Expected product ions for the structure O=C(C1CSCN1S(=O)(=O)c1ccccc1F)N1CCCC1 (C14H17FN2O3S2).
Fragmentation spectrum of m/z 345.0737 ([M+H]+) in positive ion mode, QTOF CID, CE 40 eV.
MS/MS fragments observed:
M/Z|Relative intensity|Ion
72.0811|0.10|C4H10N+
84.0811|0.28|C5H10N+
86.0062|0.35|C3H4NS+
95.0299|0.38|C6H4F+
111.0250|0.08|
123.0363|0.09|
142.9968|0.06|C6H4FOS+
158.0644|0.11|
158.9920|1.00|C6H4FO2S+
160.9888|0.07|
161.0073|0.07|C6H6FO2S+
246.0052|0.09|C9H9FNO2S2+
CCS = 168.5
